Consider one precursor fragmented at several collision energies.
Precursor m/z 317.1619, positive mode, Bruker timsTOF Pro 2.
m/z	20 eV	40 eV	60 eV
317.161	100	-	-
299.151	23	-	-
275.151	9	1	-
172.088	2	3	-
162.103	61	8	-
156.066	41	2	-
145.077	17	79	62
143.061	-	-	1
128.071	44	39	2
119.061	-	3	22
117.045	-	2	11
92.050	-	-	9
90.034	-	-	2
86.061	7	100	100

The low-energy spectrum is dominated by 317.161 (C16H21N4O3+), the high-energy spectrum by 86.061 (C4H8NO+).
{"adduct": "[M+H]+", "formula": "C16H20N4O3", "smiles": "CC(=O)N1CCOCC1C(=O)NCc1cn2c(C)cccc2n1"}
